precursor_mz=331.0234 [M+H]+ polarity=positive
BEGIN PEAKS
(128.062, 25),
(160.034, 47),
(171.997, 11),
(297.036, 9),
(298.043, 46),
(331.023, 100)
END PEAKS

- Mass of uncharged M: 330.0154
- Formulas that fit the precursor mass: C12H9ClF2N4OS (+2.3 ppm), C10H14ClF2N2O2PS (-2.7 ppm), C9H12FO10P (+2.8 ppm), C10H11ClF3N2O3P (+4.0 ppm), C12H6ClF3N4O2 (+9.0 ppm); 112 CHNOPSFCl formulas within 10 ppm
- Write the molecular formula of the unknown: C12H9ClF2N4OS
- State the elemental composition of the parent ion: C12H10ClF2N4OS+
- What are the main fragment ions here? 160.034 C5H7FN3S+
- SMILES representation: FCCn1ncnc1CSc1nc2cc(F)cc(Cl)c2o1
- What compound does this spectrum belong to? 7-chloro-5-fluoro-2-({[1-(2-fluoroethyl)-1H-1,2,4-triazol-5-yl]methyl}sulfanyl)-1,3-benzoxazole
- MS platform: Bruker timsTOF Pro 2
- Which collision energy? 20 eV
- Collision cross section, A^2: 170.0
